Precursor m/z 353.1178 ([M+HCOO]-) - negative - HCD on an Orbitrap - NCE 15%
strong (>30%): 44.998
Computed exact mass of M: 308.1195
Neutral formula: C15H20N2O3S
functional_groups: amide; sulfone; pyridine
Compound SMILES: O=C(c1cccnc1)N1CC(S(=O)(=O)C2CCCCC2)C1
